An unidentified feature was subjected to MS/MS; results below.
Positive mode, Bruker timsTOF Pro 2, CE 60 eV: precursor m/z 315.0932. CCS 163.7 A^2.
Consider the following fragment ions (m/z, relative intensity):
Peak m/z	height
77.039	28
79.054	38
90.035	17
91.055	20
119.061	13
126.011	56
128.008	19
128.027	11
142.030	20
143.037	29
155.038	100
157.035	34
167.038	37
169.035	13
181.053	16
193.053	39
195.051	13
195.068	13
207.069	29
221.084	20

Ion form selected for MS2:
[M+H]+
Formula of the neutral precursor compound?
C14H19ClN2O2S
What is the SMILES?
Cc1ccnc(N2CCCC3(CCS(=O)(=O)C3)C2)c1Cl
